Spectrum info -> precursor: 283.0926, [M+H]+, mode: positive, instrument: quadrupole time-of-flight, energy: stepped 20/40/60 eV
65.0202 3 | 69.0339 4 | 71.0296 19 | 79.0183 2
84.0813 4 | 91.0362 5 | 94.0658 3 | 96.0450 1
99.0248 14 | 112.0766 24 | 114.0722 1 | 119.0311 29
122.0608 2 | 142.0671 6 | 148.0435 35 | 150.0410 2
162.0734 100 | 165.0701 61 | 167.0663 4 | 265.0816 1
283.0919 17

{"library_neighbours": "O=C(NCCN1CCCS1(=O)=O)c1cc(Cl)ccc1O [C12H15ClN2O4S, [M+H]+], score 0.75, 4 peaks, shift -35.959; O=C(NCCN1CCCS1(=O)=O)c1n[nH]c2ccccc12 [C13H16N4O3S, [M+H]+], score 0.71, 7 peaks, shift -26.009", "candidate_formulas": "C18H12F2O (-1.1 ppm), C10H16F2N2O3S (+1.3 ppm), C9H15FN2O7 (-3.6 ppm), C7H14F4N2O5 (+5.1 ppm); 39 CHNOPSFCl formulas within 10 ppm", "formula": "C10H16F2N2O3S", "fragments": "165.0701 C5H13N2O2S+; 162.0734 C7H10F2NO+; 148.0435 C5H10NO2S+", "smiles": "FC1(F)C(C)C1C(=O)NCCN1CCCS1(=O)=O", "name": "N-[2-(1,1-dioxo-1lambda6,2-thiazolidin-2-yl)ethyl]-2,2-difluoro-3-methylcyclopropane-1-carboxamide"}
